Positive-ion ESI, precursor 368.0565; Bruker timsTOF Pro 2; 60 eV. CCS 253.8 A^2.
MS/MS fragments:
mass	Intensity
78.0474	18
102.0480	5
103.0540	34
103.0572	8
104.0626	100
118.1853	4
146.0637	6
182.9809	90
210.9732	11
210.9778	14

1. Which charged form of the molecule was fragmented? [M+Na]+
2. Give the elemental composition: C17H15NO5S
3. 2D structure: O=C(O)c1cccc2c1N(S(=O)(=O)c1ccc3c(c1)CCO3)CC2
